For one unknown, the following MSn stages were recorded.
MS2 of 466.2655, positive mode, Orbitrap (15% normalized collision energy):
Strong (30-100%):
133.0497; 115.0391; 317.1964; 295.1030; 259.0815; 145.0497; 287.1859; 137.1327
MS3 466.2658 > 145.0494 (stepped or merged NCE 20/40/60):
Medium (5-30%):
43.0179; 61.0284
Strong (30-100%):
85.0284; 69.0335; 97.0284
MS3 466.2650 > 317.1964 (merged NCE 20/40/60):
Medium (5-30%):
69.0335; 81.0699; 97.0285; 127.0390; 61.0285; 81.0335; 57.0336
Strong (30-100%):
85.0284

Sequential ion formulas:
C21H40NO10+ -(C15H31NO6)-> C6H9O4+
C21H40NO10+ -(C5H11NO4)-> C16H29O6+
adduct	[M+NH4]+
formula	C21H36O10
smiles	CC1(C)C2CCC(COC3OC(COC4OCC(O)(CO)C4O)C(O)C(O)C3O)C1C2
